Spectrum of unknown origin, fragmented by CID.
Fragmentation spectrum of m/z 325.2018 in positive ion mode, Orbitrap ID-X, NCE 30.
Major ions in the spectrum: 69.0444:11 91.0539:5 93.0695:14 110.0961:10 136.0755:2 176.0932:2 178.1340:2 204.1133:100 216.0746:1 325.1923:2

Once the [M+H]+ adduct is accounted for, M = 325.2018 - 1.0073 = 324.1945 Da.
Within 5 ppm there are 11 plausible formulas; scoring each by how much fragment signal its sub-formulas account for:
C9H22F2N10O -0.3 ppm, 93%
C19H24N4O -1.5 ppm, 98%
C11H26ClFN8 -2.4 ppm, 84%
C12H21FN10 +3.3 ppm, 30%
The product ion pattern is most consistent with C19H24N4O (mass error -1.5 ppm, RDBE 10).
Sub-formulas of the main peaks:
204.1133 C11H14N3O+, loss of C8H11N
110.0961 C7H12N+, loss of C12H13N3O
93.0695 C7H9+, loss of C12H16N4O
91.0539 C7H7+, loss of C12H18N4O
69.0444 C3H5N2+, loss of C16H20N2O
Fragmentation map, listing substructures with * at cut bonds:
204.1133 *C(=O)N1C2CCC1CC(n1cccn1)C2
110.0961 *C1CC2CCC(C1)N2*
69.0444 *n1cccn1
Structure: Cc1ccc(NC(=O)N2C3CCC2CC(n2cccn2)C3)cc1C (C19H24N4O).
Exact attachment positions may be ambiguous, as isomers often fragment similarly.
